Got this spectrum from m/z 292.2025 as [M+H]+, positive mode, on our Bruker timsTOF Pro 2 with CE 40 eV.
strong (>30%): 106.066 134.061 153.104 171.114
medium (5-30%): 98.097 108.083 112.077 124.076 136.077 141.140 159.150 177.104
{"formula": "C16H25N3O2", "groups": "amide, alcohol, tertiary amine, pyridine, piperazine", "smiles": "CCC(O)CN1CCN(C(=O)Cc2ccc(C)nc2)CC1"}
